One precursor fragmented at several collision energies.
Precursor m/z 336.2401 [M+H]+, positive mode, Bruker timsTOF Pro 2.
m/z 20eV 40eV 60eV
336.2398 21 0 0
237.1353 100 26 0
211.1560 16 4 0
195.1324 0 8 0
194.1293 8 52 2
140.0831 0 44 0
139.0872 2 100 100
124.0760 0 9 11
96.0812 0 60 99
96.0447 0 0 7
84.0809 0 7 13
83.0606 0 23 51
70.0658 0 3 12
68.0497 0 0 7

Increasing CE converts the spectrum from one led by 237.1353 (C11H17N4O2+) to one led by 139.0872 (C7H11N2O+).
Exercise: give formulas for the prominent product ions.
237.1353 C11H17N4O2+; 211.1560 C10H19N4O+; 194.1293 C10H16N3O+; 140.0831 C6H10N3O+; 139.0872 C7H11N2O+; 124.0760 C7H10NO+; 96.0812 C6H10N+; 84.0809 C5H10N+
What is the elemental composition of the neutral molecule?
C17H29N5O2
Give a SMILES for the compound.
N#CCCNC(=O)CN1CCC(NC(=O)NC2CCCCC2)CC1
